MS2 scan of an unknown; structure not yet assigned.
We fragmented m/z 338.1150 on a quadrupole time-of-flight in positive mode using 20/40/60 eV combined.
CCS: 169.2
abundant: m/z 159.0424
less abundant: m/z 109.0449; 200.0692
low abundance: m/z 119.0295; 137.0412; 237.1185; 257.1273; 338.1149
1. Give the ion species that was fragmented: [M+NH4]+
2. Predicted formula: C13H15F3N2O2S
3. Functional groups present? nitrile, sulfonamide, benzene ring, trifluoromethyl
4. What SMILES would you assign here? CCN(CCC#N)S(=O)(=O)Cc1ccccc1C(F)(F)F
